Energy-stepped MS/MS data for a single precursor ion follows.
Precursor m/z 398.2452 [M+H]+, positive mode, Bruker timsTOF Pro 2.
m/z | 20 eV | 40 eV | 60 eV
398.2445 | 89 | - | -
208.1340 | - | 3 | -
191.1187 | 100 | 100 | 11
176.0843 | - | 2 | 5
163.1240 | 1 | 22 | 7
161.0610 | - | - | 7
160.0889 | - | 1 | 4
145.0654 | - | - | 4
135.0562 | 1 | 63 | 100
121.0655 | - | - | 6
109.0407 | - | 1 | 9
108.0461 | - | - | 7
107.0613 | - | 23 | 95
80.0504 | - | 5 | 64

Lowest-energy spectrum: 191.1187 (C11H15N2O+) on top. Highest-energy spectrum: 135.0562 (C7H7N2O+) on top.
Q: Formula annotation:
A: C23H31N3O3
Q: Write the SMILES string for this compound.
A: COc1cc(OC)cc(C2CCN(C(=O)c3cnn(CC(C)C)c3C3CC3)C2)c1
